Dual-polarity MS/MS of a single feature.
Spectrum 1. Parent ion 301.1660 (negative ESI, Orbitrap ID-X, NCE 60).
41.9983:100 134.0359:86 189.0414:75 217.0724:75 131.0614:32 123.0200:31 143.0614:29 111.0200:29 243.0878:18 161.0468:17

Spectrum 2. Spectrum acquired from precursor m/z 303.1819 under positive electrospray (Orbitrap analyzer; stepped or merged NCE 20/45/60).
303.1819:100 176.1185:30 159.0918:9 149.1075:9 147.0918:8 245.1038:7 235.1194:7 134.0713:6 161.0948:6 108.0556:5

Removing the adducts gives 302.1733 from 301.1660 as [M-H]-, 302.1746 from 303.1819 as [M+H]+.
1. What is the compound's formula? C16H22N4O2
2. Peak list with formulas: from the [M+H]+ precursor, 245.1038 C12H13N4O2+, 235.1194 C11H15N4O2+, 176.1185 C10H14N3+, 159.0918 C10H11N2+, 147.0918 C9H11N2+
3. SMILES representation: C=CC(C)(C)c1[nH]cnc1C=C1NC(=O)C(C(C)C)NC1=O
4. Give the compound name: Aurantiamine
